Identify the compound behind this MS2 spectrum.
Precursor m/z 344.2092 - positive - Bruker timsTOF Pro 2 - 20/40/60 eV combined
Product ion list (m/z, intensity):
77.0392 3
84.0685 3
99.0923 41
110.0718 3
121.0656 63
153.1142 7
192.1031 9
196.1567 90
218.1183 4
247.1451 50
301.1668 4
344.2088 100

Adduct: [M+H]+. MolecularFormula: C18H25N5O2. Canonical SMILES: CCc1nc(CN2CCN(C(=O)Cc3ccc(OC)cc3)CC2)n[nH]1. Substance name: 1-{4-[(5-ethyl-1H-1,2,4-triazol-3-yl)methyl]piperazin-1-yl}-2-(4-methoxyphenyl)ethan-1-one.
